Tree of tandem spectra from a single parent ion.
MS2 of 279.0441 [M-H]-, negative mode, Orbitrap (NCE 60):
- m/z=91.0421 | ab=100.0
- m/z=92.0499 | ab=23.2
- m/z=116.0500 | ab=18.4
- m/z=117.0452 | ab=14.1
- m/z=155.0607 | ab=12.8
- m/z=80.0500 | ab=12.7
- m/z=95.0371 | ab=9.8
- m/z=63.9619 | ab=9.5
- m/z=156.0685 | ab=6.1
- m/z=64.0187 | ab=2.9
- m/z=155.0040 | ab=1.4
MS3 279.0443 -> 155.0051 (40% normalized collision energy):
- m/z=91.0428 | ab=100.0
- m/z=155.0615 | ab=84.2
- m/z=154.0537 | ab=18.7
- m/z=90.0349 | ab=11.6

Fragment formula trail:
C12H11N2O4S- -(C6H6NO2)-> C6H5NO2S-
{"formula": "C12H12N2O4S", "smiles": "Cn1cc(S(=O)(=O)Nc2ccccc2)cc1C(=O)O"}
